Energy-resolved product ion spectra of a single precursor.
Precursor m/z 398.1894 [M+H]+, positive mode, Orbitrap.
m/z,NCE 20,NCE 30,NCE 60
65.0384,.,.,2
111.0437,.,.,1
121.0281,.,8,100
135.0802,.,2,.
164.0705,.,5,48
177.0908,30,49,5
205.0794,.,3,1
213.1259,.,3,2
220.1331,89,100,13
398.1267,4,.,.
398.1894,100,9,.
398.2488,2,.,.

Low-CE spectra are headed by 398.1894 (C22H28N3O2S+); high-CE spectra are headed by 121.0281 (C7H5O2+).
- Molecular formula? C22H27N3O2S
- Can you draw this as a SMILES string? n1(CCNC(=O)c2ccc(OCCCC)cc2)nc(C)c(-c2ccsc2)c1C
